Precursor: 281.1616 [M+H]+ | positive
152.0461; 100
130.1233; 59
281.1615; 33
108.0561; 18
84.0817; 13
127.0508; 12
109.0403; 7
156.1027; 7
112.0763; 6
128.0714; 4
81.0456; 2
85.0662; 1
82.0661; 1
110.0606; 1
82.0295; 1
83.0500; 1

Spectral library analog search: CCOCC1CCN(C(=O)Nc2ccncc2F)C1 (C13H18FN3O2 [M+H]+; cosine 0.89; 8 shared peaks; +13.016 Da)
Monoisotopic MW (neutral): 280.1535
Formulas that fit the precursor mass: C13H20N4O3 (+2.8 ppm), C11H22F2N4S (+3.6 ppm), C12H25ClN2O3 (-3.7 ppm), C8H21ClN8O (+5.8 ppm), C12H24O7 (+7.6 ppm); 12 CHNOPSFCl formulas within 10 ppm
Which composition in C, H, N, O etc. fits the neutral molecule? C13H20N4O3
Precursor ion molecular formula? C13H21N4O3+
Inferred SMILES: CCOCC1CCN(C(=O)Nc2ccnc(OC)n2)C1
MS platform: Bruker timsTOF Pro 2
Which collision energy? stepped 20/40/60 eV
CCS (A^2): 169.6
